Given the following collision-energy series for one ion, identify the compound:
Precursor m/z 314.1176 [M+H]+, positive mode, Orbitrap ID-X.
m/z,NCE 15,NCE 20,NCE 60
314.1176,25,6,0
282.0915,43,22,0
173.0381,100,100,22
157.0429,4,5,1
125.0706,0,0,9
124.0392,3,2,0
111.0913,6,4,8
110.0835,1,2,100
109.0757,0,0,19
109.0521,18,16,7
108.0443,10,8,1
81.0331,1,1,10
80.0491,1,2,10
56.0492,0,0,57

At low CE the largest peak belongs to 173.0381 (C6H9N2O2S+); by high CE, 110.0835 (C6H10N2+) is largest.
Question: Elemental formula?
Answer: C13H19N3O4S
Question: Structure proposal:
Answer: COC(CNS(=O)(=O)c1c(C)nn(C)c1C)c1ccco1
